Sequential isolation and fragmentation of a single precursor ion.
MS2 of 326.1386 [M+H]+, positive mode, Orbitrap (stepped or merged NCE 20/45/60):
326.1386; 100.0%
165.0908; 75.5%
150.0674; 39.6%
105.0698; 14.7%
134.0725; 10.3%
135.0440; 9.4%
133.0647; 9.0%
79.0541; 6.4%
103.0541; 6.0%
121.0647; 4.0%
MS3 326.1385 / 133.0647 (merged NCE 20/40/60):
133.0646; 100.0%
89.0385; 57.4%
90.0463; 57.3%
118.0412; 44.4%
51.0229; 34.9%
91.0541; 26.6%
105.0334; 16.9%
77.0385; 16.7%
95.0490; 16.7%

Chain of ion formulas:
C19H20NO4+, minus C10H11NO3 gives C9H9O+
Formula: C19H19NO4. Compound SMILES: COc1ccc(CCNc2cc(=O)oc3ccccc23)cc1OC.
